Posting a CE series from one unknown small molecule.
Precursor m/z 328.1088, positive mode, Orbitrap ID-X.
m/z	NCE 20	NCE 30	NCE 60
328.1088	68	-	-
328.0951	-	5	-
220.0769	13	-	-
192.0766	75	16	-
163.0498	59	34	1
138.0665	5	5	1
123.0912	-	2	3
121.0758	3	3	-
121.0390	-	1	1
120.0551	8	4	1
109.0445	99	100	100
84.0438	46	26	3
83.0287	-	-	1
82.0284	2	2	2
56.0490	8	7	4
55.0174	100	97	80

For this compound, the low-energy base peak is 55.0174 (C3H3O+) and the high-energy base peak is 109.0445 (C7H6F+).
So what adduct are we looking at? [M+H]+. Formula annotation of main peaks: 192.0766 C9H10N3O2+, 163.0498 C8H7N2O2+, 109.0445 C7H6F+, 84.0438 C4H6NO+, 55.0174 C3H3O+. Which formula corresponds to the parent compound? C17H14FN3O3. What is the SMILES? c1cc(F)ccc1CC(=O)N1CC(c2nc(-c3ccco3)no2)C1.
